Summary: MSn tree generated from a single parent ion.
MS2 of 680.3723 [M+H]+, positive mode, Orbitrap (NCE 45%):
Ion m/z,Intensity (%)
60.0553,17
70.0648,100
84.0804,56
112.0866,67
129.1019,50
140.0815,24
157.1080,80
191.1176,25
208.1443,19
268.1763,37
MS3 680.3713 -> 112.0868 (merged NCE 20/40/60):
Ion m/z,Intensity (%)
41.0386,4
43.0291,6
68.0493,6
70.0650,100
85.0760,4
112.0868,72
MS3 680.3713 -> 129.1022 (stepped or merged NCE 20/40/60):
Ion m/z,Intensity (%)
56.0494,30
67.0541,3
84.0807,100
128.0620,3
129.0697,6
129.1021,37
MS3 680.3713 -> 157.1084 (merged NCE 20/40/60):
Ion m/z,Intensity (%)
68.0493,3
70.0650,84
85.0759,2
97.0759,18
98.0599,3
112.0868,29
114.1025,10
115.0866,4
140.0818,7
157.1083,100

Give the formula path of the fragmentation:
C30H50N9O9+ -(C25H40N6O9)-> C5H10N3+
C30H50N9O9+ -(C24H37N7O8)-> C6H13N2O+
C30H50N9O9+ -(C24H37N5O8)-> C6H13N4O+
{"formula": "C30H49N9O9", "class": "Amino acids, peptides, and analogues", "name": "Thymopentin", "smiles": "CC(C)C(NC(=O)C(CC(=O)O)NC(=O)C(CCCCN)NC(=O)C(N)CCCN=C(N)N)C(=O)NC(Cc1ccc(O)cc1)C(=O)O"}
